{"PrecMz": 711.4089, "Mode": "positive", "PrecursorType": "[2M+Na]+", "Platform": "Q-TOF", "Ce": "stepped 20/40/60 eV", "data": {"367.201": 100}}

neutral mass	344.2100
formula	C20H28N2O3
